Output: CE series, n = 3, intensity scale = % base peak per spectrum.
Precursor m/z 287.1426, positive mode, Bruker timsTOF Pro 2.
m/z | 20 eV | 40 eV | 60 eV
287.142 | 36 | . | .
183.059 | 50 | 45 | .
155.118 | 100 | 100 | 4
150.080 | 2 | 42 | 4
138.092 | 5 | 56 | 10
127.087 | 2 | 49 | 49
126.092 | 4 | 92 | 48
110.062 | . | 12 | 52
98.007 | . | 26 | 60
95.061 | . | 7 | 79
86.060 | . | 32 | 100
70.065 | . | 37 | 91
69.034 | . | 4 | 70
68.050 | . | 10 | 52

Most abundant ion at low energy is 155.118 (C8H15N2O+); at high energy it is 86.060 (C4H8NO+).
{"adduct": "[M+H]+", "fragments": "183.059 C8H11N2OS+; 155.118 C8H15N2O+; 138.092 C8H12NO+; 127.087 C6H11N2O+; 126.092 C7H12NO+; 110.062 C6H8NO+; 98.007 C4H4NS+; 95.061 C5H7N2+", "formula": "C13H22N2O3S", "smiles": "O=C1CCCN1C1CCN(S(=O)(=O)CC2CCC2)C1"}
